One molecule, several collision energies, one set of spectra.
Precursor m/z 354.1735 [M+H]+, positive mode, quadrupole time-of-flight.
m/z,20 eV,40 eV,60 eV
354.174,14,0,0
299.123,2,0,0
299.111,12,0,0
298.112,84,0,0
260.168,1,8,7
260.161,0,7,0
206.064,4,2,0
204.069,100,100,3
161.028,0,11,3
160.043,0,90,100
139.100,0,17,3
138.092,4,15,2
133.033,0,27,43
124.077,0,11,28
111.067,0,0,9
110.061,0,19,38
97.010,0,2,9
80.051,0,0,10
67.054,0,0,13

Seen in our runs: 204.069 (C8H14NO3S+) tops the low-energy scan, 160.043 (C6H10NO2S+) tops the high-energy scan.
Identify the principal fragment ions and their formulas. 298.112 C14H20NO4S+, 204.069 C8H14NO3S+, 161.028 C6H9O3S+, 160.043 C6H10NO2S+, 139.100 C8H13NO+, 138.092 C8H12NO+, 133.033 C5H9O2S+, 124.077 C7H10NO+. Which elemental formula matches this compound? C18H27NO4S. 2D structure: CC(C)(C)c1ccc(OCCNC(=O)CC2CCS(=O)(=O)C2)cc1.
